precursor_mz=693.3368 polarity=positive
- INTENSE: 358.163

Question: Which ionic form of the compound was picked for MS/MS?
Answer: [2M+Na]+
Question: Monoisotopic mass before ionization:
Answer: 335.1733
Question: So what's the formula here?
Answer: C18H25NO5
Question: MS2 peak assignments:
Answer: 358.163 C18H25NNaO5+
Question: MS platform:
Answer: Bruker timsTOF Pro 2
Question: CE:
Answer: 40 eV
Question: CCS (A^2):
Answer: 268.4
